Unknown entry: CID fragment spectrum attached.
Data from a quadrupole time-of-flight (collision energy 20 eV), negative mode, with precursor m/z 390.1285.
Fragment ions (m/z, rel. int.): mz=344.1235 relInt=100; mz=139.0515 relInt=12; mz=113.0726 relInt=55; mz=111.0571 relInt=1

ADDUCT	[M+HCOO]-
FORMULA	C15H18F3N3O3
SMILES	COc1ccc(CNC(=O)NCC(=O)NC2CC2)c(C(F)(F)F)c1
NAME	N-cyclopropyl-2-[({[4-methoxy-2-(trifluoromethyl)phenyl]methyl}carbamoyl)amino]acetamide
